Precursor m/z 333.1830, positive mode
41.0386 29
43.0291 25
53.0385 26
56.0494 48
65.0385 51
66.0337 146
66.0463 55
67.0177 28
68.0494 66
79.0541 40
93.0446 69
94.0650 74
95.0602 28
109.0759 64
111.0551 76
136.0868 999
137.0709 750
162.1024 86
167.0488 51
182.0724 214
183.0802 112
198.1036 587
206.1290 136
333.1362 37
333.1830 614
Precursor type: [M+H]+
Neutral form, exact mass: 332.1761
Possible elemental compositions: C16H21FN6O (-1.1 ppm), C21H23F3 (+1.6 ppm), C15H25FN2O5 (+2.9 ppm), C15H28N2O4S (-3.8 ppm), C18H30ClFS (+5.0 ppm); 17 CHNOPSFCl formulas within 5 ppm
Formula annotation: C16H21FN6O
Which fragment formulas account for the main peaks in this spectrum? 198.1036 C9H13FN3O+; 137.0709 C7H9N2O+; 136.0868 C7H10N3+
Determine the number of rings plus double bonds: 9
Structural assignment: Cc1ccnc(N2CCN(c3nc(C(C)C)c(F)c(=O)[nH]3)CC2)n1
Which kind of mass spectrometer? Orbitrap ID-X, MSn scans merged into one pseudo-MS2
Which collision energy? NCE 20/40/45/60 merged
